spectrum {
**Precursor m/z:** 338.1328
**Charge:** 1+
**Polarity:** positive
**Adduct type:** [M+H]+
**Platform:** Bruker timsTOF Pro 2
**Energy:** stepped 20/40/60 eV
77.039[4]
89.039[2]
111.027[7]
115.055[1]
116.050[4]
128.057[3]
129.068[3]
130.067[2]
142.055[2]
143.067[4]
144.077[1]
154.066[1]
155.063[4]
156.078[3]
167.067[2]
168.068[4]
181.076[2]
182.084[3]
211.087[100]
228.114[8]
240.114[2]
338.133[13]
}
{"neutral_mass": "337.1249", "formula": "C19H19N3OS", "fragments": "228.114 C13H14N3O+; 211.087 C13H11N2O+; 168.068 C11H8N2+; 111.027 C6H7S+; 77.039 C6H5+", "groups": "amide, benzene ring, thiophene, pyrazole", "smiles": "O=C(NCCc1cccs1)c1cc(C2CC2)nn1-c1ccccc1"}
